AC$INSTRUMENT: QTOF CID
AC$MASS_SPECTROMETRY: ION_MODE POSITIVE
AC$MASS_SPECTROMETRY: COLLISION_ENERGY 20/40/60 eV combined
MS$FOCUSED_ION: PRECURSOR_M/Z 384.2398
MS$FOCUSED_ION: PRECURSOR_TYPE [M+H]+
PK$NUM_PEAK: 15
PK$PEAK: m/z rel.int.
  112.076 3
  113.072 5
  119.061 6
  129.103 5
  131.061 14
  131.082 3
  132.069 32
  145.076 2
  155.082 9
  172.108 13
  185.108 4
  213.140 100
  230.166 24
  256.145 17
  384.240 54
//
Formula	C21H29N5O2
Smiles	N(C(=O)NCC1CN(C(C)=O)C1)C(c1nc2ccccc2[nH]1)C1CCCCC1
